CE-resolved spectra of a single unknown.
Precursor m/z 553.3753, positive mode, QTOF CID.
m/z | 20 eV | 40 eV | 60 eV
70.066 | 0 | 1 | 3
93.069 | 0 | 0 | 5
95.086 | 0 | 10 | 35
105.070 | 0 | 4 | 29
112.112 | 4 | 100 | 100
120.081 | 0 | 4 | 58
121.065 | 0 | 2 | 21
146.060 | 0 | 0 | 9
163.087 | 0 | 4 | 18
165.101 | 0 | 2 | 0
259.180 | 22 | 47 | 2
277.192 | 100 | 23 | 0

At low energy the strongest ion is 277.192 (C16H25N2O2+), but at high energy 112.112 (C7H14N+) outgrows it.
Name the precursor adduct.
[2M+H]+
Which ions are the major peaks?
277.192 C16H25N2O2+; 259.180 C16H23N2O+; 163.087 C9H11N2O+; 121.065 C8H9O+; 120.081 C8H10N+; 112.112 C7H14N+; 105.070 C8H9+; 95.086 C7H11+
Empirical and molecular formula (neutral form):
C16H24N2O2
Can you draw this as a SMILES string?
CCC1(CNC(=O)NCc2cccc(CO)c2)CCC1
